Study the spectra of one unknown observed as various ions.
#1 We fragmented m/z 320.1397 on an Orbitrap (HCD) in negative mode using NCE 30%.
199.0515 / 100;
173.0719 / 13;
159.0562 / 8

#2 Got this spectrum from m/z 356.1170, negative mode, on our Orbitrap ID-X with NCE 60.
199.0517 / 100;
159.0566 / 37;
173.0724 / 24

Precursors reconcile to 321.1470 from 320.1397 as [M-H]-, 321.1476 from 356.1170 as [M+Cl]-.
Formula: C19H19N3O2. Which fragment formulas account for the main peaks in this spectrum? from the [M-H]- precursor, 199.0515 C11H7N2O2-; 173.0719 C10H9N2O-; 159.0562 C9H7N2O-. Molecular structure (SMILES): C(Oc1nc(C)nc2ccccc12)C(=O)Nc1ccccc1CC.
